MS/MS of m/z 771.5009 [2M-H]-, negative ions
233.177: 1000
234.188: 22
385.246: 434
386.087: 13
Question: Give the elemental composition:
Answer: C19H30N8O
Question: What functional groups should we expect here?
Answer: urea; piperidine
Question: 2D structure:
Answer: CC(NC(=O)N1CCCC(c2n[nH]c(C3CCCCC3)n2)C1)c1nncn1C
Question: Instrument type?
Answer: Bruker timsTOF Pro 2
Question: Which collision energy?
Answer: stepped 20/40/60 eV
Question: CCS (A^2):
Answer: 279.5
